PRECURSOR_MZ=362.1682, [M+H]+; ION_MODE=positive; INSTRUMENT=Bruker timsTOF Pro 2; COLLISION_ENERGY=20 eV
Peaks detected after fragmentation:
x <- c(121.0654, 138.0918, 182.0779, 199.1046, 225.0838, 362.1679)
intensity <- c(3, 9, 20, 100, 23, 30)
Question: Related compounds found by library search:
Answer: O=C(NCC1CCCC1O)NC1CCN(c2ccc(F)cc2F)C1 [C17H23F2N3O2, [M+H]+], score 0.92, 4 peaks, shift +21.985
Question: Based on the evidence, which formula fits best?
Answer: C19H21F2N3O2
Question: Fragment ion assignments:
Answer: 225.0838 C11H11F2N2O+, 199.1046 C10H13F2N2+, 182.0779 C10H10F2N+, 138.0918 C8H12NO+
Question: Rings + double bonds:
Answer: 10
Question: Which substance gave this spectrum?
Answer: 3-[1-(2,6-difluorophenyl)pyrrolidin-3-yl]-1-[2-(3-hydroxyphenyl)ethyl]urea
Question: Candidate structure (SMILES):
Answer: O=C(NCCc1cccc(O)c1)NC1CCN(c2c(F)cccc2F)C1
